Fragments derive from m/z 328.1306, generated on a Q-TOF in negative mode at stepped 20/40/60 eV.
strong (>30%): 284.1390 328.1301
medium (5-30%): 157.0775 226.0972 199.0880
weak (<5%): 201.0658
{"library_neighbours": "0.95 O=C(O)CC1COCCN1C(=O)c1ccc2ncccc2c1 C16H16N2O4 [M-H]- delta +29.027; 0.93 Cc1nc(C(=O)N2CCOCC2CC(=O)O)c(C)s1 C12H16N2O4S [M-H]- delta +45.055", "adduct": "[M-H]-", "formula": "C17H19N3O4", "fragments": "284.1390 C16H18N3O2-, 226.0972 C13H12N3O-, 157.0775 C10H9N2-", "neutral_losses": "CO2 (carbon dioxide) to 284.1390", "smiles": "Cc1cnn(-c2ccc(C(=O)N3CCOCC3CC(=O)O)cc2)c1", "name": "2-{4-[4-(4-methyl-1H-pyrazol-1-yl)benzoyl]morpholin-3-yl}acetic acid"}
